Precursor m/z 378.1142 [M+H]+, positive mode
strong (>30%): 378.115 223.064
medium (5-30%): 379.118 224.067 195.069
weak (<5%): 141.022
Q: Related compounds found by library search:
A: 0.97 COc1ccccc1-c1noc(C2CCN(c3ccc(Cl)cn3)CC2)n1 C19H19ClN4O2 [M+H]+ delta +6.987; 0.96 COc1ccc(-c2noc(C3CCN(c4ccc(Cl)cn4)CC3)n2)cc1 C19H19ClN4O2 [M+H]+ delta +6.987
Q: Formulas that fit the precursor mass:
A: C19H21Cl2N3O (+2.0 ppm), C10H16F5N7OS (+3.2 ppm), C13H22ClF2NO7 (+4.3 ppm), C16H21ClFNO6 (+7.4 ppm); 121 CHNOPSFCl formulas within 10 ppm
Q: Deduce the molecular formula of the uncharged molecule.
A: C19H21Cl2N3O
Q: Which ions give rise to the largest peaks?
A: 223.064 C11H12ClN2O+; 195.069 C10H12ClN2+; 141.022 C6H6ClN2+
Q: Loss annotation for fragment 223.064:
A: C8H10ClN
Q: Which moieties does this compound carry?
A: amide; benzene ring; pyridine; piperidine; aryl chloride
Q: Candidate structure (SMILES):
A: c1cc(Cl)cnc1N1CCC(C(=O)N(CC)c2ccccc2Cl)CC1
Q: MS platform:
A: Bruker timsTOF Pro 2
Q: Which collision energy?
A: 20 eV
Q: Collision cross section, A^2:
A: 186.4
